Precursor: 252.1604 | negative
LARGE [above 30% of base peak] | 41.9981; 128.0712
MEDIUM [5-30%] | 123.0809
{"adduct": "[M-H]-", "formula": "C14H23NO3", "diagnostic_ions": "41.9981 = cyanate", "smiles": "CC1(C)C(C(=O)N2CCC(C(=O)O)CC2)C1(C)C", "instrument": "Orbitrap ID-X", "collision_energy": "NCE 60%"}
